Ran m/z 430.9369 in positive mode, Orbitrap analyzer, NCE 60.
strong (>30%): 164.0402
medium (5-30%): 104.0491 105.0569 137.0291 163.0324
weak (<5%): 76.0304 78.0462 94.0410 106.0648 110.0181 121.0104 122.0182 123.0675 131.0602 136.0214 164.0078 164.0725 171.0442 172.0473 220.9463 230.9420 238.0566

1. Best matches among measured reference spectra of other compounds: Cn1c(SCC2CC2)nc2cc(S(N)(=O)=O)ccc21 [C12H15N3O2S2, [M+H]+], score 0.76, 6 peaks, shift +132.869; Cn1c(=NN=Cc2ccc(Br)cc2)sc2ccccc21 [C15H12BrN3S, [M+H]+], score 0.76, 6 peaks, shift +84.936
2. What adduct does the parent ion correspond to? [M+H]+
3. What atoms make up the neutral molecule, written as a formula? C14H11IN2O2S2
4. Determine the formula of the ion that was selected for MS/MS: C14H12IN2O2S2+
5. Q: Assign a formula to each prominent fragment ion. 164.0402 C8H8N2S+, 163.0324 C8H7N2S+
6. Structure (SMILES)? Cc1cccc2sc(NS(=O)(=O)c3ccc(I)cc3)nc12
